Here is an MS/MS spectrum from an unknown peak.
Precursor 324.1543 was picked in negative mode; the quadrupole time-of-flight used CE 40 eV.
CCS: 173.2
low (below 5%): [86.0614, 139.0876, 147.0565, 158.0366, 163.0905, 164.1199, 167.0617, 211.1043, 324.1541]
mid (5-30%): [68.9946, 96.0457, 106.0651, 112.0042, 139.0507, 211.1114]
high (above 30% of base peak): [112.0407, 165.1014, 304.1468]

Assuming [M-H]-, what neutral mass results? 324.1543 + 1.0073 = 325.1616 Da.
Only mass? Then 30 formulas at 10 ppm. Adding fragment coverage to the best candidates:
C13H22F3N3O3 +0.8 ppm, 94%
C16H21F2N3O2 +4.3 ppm, 92%
C9H18F3N9O +9.0 ppm, 92%
C11H24FN5O3S +9.8 ppm, 94%
Coverage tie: C13H22F3N3O3 and C11H24FN5O3S. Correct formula C13H22F3N3O3, mass error +0.8 ppm, RDBE 3.
So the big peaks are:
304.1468 C13H20F2N3O3-, loss of hydrogen fluoride (FH)
165.1014 C9H13N2O-, loss of C4H8F3NO2
112.0407 C5H6NO2-, loss of C8H15F3N2O
112.0042 C4H2NO3-, loss of C9H19F3N2
96.0457 C5H6NO-, loss of C8H15F3N2O2
Annotation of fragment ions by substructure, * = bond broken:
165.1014 *CCN(CC)C(=O)C1CCC(*)N1
112.0407 *C1CCC(C(=O)O)N1
Identified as CCN(CCN(C)CC(F)(F)F)C(=O)C1CCC(C(=O)O)N1 (molecular formula C13H22F3N3O3).
